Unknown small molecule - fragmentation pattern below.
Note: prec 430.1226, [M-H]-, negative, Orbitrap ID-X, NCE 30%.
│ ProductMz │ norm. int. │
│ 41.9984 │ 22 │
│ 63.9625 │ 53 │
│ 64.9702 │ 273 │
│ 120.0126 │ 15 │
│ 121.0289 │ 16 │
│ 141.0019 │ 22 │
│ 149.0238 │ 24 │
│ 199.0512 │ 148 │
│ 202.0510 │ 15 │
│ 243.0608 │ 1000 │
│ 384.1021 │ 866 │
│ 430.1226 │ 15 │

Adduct [M-H]- -> M = 430.1226 + 1.0073 = 431.1299 Da
Mass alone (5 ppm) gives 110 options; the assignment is C21H22FN3O4S, error -3.8 ppm, RDBE 12.
Which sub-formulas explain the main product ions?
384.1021 C19H18N3O4S-, loss of C2H3F
243.0608 C10H12FN2O2S-, loss of C11H9NO2
64.9702 HO2S-, loss of C21H20FN3O2
63.9625 O2S-, loss of C21H21FN3O2
Bond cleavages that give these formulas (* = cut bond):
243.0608 *S(=O)(=O)N1CCN(c2ccccc2F)CC1
Identified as c1ccc2cc(C(=O)NCCS(=O)(=O)N3CCN(c4ccccc4F)CC3)oc2c1 (molecular formula C21H22FN3O4S).
